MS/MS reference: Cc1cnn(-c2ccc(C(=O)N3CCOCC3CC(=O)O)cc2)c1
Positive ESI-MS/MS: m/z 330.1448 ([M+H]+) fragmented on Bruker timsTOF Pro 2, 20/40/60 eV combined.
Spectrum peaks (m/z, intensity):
103.055 = 3 | 117.045 = 2 | 128.060 = 3 | 130.066 = 7 C9H8N+ | 142.053 = 6 C9H6N2+ |
156.069 = 3 C10H8N2+ | 157.077 = 13 C10H9N2+ | 185.072 = 100 C11H9N2O+
Collision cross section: 179.9
